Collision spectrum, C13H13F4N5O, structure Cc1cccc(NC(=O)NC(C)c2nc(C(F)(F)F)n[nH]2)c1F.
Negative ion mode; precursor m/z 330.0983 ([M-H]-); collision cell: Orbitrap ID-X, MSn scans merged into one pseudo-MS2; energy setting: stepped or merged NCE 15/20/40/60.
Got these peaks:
**big peaks (> 30 %)** 179.055 [C5H6F3N4-],162.028 [C5H3F3N3-],136.013 [C3HF3N3-],41.014 [CHN2-]
**mid-size peaks (5–30 %)** 163.036,134.022,108.007,64.019
